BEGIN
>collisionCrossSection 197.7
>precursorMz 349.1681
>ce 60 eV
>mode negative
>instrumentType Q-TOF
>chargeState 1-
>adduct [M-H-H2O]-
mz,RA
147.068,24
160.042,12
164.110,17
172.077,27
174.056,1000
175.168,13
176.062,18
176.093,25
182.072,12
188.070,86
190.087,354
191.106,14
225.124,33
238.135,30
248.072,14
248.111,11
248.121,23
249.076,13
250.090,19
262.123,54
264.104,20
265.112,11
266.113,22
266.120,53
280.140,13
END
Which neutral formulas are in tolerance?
C19H29ClN2O3 (-2.0 ppm), C17H28ClF3N2O (+4.7 ppm), C13H29FN6OS2 (+8.5 ppm); 57 CHNOPSFCl formulas within 10 ppm
What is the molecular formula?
C19H29ClN2O3
Assigned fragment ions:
190.087 C11H12NO2-, 188.070 C11H10NO2-, 174.056 C10H8NO2-
Identify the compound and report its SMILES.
CCOc1ccc(Cl)cc1CCNC(=O)N1CCCC(C)(OC)CC1
What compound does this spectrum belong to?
N-[2-(5-chloro-2-ethoxyphenyl)ethyl]-4-methoxy-4-methylazepane-1-carboxamide
